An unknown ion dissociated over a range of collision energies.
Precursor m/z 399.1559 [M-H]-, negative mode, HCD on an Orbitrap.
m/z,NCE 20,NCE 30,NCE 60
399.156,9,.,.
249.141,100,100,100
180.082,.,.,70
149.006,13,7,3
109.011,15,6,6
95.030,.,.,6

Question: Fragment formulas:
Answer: 249.141 C14H18FN2O-, 149.006 C8H5OS-, 109.011 C6H5S-
Question: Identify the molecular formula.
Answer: C22H25FN2O2S
Question: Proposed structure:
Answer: CC1(C(=O)NCc2cccc(F)c2)CCCN(C(=O)CSc2ccccc2)C1
Question: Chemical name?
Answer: N-[(3-FLUOROPHENYL)METHYL]-3-METHYL-1-[2-(PHENYLSULFANYL)ACETYL]PIPERIDINE-3-CARBOXAMIDE
